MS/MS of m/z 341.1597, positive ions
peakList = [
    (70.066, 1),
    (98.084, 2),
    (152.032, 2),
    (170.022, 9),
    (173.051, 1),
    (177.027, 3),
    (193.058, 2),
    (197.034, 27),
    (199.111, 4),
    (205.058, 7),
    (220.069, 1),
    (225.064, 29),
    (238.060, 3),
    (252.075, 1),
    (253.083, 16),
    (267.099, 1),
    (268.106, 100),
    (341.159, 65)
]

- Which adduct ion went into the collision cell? [M+H]+
- If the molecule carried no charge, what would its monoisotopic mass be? 340.1511
- Formula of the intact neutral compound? C16H19F3N4O
- Tentative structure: CCNC(=O)CN1CCN(c2ccc(C#N)cc2C(F)(F)F)CC1
- Instrument: Bruker timsTOF Pro 2
- Collision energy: 20/40/60 eV combined
- CCS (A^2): 182.5
